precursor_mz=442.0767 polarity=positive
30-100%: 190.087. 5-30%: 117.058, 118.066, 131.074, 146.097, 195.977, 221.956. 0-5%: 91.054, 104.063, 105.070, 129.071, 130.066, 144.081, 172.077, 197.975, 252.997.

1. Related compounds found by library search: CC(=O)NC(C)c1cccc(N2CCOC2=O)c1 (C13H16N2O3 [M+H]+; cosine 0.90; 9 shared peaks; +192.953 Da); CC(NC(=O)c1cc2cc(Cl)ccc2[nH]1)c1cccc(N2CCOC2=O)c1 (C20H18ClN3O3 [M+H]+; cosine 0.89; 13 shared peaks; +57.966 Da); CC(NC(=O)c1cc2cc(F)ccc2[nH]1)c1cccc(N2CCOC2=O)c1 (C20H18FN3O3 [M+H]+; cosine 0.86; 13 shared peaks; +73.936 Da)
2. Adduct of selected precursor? [M+H]+
3. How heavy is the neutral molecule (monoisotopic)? 441.0688
4. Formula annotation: C21H20BrN3O3
5. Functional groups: amide, carbamate, benzene ring, indole, aryl bromide
6. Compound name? 5-bromo-N-methyl-N-{1-[3-(2-oxo-1,3-oxazolidin-3-yl)phenyl]ethyl}-1H-indole-2-carboxamide
7. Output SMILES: C1COC(=O)N1c1cccc(C(C)N(C)C(=O)c2cc3cc(Br)ccc3[nH]2)c1
8. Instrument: Bruker timsTOF Pro 2
9. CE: 40 eV
10. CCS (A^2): 196.4
